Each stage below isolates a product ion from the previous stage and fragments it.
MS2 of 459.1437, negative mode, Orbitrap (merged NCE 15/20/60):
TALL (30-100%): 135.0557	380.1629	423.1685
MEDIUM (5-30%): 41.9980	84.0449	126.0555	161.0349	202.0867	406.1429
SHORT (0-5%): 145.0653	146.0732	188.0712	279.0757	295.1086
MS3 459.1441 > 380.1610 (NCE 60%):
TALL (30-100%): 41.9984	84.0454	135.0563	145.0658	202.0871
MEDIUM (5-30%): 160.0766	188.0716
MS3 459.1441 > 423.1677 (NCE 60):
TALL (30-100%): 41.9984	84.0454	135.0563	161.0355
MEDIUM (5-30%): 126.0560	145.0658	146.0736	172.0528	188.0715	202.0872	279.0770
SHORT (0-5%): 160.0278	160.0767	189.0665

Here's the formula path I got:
C22H24ClN4O5- -(CH2ClNO)-> C21H22N3O4-
C22H24ClN4O5- -(ClH)-> C22H23N4O5-
Q: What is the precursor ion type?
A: [M+Cl]-
Q: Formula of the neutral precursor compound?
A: C22H24N4O5
Q: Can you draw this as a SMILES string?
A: COc1ccc(C2C(C(=O)Nc3cccc(C(=O)NC(N)=O)c3)CCC(=O)N2C)cc1
